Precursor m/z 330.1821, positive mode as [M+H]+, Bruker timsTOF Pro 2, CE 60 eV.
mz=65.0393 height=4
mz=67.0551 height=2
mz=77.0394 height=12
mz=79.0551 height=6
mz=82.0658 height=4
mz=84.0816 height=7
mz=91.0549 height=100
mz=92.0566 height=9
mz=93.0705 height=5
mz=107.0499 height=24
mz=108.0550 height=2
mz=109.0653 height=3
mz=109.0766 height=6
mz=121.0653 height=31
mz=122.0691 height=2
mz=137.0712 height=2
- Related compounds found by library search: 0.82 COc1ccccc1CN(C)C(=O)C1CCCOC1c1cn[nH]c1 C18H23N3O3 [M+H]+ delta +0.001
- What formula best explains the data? C18H23N3O3
- What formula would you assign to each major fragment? 121.0653 C8H9O+; 109.0766 C6H9N2+; 107.0499 C7H7O+; 93.0705 C7H9+; 91.0549 C7H7+; 84.0816 C5H10N+; 79.0551 C6H7+; 77.0394 C6H5+
- Are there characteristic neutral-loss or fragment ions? 77.0394 = phenyl
- Unsaturation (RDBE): 9
- Enter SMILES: c1ccc(C)c(OC(CC)C(=O)NC2(c3ncon3)CCCC2)c1
